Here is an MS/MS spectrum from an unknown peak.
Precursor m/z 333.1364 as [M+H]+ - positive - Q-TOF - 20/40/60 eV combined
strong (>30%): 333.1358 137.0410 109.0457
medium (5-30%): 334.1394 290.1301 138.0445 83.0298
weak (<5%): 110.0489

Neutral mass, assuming [M+H]+: 333.1364 - 1.0073 = 332.1291 Da.
Accurate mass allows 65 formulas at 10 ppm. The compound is C16H17FN4O3 (+2.0 ppm, 10 rings plus double bonds).
Interpreting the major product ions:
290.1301 C15H17FN3O2+, loss of isocyanic acid (CHNO)
137.0410 C8H6FO+, loss of C8H12N4O2
109.0457 C7H6F+, loss of C9H12N4O3; fluorobenzyl
Identity: 5-[(3aS,6aS)-5-(3-fluoro-4-methylbenzoyl)-hexahydro-1H-furo[3,4-c]pyrrol-3a-yl]-1,3,4-oxadiazol-2-amine, C16H17FN4O3, structure Cc1ccc(C(=O)N2CC3COCC3(c3nnc(N)o3)C2)cc1F.
